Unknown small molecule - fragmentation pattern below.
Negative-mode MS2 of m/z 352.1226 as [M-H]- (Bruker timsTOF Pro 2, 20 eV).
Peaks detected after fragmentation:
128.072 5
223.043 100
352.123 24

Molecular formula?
C17H23NO5S
Structure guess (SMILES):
O=C(O)C1CCCN(C(=O)CS(=O)(=O)CCCc2ccccc2)C1
